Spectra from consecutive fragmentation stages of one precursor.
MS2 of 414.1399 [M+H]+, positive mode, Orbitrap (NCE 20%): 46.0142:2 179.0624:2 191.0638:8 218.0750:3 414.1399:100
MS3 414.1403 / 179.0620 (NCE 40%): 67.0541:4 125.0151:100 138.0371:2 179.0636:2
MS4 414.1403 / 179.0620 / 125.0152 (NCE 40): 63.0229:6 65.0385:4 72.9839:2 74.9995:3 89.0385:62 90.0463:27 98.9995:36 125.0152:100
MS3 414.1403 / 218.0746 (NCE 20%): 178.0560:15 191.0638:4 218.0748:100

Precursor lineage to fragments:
C22H25ClN3OS+, minus C11H13N3OS gives C11H12Cl+, minus C4H6 gives C7H6Cl+
C22H25ClN3OS+, minus C11H13ClO gives C11H12N3S+
State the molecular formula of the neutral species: C22H24ClN3OS. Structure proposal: n1(C)cc(-c2cccs2)nc1CCNC(=O)C1(c2ccc(Cl)cc2)CCCC1.
